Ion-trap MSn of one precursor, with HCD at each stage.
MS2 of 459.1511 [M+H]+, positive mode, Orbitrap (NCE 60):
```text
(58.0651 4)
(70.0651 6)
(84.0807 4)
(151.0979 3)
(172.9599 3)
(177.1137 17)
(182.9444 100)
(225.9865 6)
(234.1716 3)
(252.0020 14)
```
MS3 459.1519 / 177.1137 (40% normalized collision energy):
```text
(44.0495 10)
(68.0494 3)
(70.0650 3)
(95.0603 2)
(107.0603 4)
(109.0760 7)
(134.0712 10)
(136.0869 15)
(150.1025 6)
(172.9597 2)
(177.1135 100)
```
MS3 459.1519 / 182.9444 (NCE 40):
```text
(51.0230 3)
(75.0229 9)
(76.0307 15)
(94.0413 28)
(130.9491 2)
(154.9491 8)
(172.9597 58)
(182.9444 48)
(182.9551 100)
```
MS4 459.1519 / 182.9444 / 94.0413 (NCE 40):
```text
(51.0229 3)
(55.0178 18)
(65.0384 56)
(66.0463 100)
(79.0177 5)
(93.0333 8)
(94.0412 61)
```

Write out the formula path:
C21H28BrN6O+, minus C12H15BrN2O gives C9H13N4+
C21H28BrN6O+, minus C14H24N6 gives C7H4BrO+
- Proposed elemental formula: C21H27BrN6O
- Structure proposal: Cc1cc(N2CCN(C)CC2)nc(N2CCN(C(=O)c3ccc(Br)cc3)CC2)n1
